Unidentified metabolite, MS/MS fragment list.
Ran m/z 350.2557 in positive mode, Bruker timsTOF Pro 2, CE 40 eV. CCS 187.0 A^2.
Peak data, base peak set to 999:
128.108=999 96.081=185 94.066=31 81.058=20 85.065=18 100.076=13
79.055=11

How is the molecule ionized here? [M+H]+. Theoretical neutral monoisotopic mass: 349.2478. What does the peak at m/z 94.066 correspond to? C6H8N+. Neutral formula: C18H31N5O2. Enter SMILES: COC1CC(CN(C)CC(=O)Nc2ccnn2C2CCCC2)N(C)C1.
